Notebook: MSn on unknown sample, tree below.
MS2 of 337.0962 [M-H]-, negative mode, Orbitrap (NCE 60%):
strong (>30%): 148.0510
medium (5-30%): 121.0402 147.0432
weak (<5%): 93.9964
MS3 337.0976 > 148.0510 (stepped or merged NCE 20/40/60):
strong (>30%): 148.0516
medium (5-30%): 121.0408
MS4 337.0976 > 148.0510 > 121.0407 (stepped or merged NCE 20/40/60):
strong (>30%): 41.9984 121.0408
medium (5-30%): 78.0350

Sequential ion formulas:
C14H17N4O4S- -(C7H11NO3S)-> C7H6N3O- -(CHN)-> C6H5N2O-
{"formula": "C14H18N4O4S", "smiles": "Cc1ccc(-c2noc(C3CCN(S(C)(=O)=O)CC3)n2)c(=O)[nH]1"}
